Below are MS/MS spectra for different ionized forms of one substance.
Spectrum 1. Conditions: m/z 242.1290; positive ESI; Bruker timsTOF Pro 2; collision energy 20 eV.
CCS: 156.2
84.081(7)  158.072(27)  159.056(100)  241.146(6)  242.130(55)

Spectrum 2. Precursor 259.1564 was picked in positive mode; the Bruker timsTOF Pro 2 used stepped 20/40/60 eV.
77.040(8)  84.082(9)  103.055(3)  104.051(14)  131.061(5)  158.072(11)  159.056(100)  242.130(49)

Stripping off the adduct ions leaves 258.1483 from 242.1290 as [M+H-NH3]+; 258.1491 from 259.1564 as [M+H]+.
Predicted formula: C14H18N4O. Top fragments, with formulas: from the [M+H-NH3]+ precursor, 159.056 C9H7N2O+; 158.072 C9H8N3+; 84.081 C5H10N+. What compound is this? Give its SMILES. Cc1ccc2[nH]nc(C(=O)NC(CN)C3CC3)c2c1.
